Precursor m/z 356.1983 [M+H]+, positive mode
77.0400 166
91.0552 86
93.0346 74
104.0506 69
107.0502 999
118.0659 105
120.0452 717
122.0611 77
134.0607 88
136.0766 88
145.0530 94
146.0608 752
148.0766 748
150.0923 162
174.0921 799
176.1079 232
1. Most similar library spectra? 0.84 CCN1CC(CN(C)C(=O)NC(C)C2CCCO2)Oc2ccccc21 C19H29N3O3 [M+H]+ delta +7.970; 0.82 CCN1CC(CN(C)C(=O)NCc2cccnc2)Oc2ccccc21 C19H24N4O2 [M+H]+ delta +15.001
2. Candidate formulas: C17H32ClF2NS (-0.5 ppm), C18H30NO4P (-0.6 ppm), C20H25N3O3 (+4.0 ppm), C17H26F5NO (-6.8 ppm), C15H25F4N3O2 (+7.7 ppm); 41 CHNOPSFCl formulas within 10 ppm
3. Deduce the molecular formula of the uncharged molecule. C20H25N3O3
4. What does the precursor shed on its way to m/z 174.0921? C9H14N2O2
5. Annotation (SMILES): CCN1CC(CN(C)C(=O)NCc2ccc(O)cc2)Oc2ccccc21
6. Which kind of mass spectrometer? Bruker timsTOF Pro 2
7. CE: 60 eV
